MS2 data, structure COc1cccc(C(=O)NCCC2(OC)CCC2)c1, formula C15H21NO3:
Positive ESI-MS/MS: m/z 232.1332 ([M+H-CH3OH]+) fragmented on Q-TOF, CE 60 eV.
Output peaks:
77.039 [100]
79.055 [8]
81.070 [2]
92.026 [100]
94.042 [15]
107.049 [25]
109.066 [4]
135.045 [5]
